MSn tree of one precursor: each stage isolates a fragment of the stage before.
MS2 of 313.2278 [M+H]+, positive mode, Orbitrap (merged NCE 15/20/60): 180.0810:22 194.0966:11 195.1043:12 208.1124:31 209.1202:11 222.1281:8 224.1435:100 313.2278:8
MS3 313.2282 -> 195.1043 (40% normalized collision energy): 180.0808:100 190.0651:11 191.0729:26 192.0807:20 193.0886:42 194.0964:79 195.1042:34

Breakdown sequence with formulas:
C20H29N2O+ -(C6H16NO)-> C14H13N+
Write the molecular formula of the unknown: C20H28N2O
Structure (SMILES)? CCc1cccc(CC)c1C(OCCN(C)C)c1ccncc1
